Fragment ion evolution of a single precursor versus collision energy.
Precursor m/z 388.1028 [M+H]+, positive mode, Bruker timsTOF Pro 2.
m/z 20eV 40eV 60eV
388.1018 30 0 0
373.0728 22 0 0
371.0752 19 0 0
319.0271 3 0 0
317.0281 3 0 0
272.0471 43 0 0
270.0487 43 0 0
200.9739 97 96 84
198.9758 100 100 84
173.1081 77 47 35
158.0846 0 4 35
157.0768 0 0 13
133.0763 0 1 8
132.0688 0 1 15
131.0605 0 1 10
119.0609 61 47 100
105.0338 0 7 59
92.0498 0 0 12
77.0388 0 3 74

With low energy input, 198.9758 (C8H8BrO+) is the prominent product ion; with high energy input, 119.0609 (C7H7N2+) is.
FORMULA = C19H22BrN3O
SMILES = COc1ccc(CNC(c2nc3ccccc3[nH]2)C(C)C)cc1Br
NAME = [1-(1H-1,3-benzodiazol-2-yl)-2-methylpropyl][(3-bromo-4-methoxyphenyl)methyl]amine
